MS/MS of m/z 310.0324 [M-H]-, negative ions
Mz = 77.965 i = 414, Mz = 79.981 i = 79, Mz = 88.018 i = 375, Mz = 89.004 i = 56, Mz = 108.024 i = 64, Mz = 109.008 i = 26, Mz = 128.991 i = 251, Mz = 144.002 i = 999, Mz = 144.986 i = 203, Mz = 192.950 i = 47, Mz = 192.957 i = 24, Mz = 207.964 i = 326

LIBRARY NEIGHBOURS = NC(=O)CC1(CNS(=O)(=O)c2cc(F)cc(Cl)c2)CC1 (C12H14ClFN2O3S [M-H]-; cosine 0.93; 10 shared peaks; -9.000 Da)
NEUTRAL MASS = 311.0394
CANDIDATE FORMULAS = C11H15ClFNO4S (+0.8 ppm), C12H11ClFN5S (-3.5 ppm), C17H10FNO2S (-6.3 ppm); 73 CHNOPSFCl formulas within 10 ppm
FORMULA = C11H15ClFNO4S
FRAGMENTS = 207.964 C6H4ClFNO2S-; 128.991 C6H3ClF-; 77.965 NO2S-
GROUPS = alcohol; sulfonamide; benzene ring; aryl fluoride; aryl chloride
SMILES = CC(CO)(CO)CNS(=O)(=O)c1cc(F)cc(Cl)c1
INSTRUMENT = Bruker timsTOF Pro 2
COLLISION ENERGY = 60 eV
CCS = 164.9
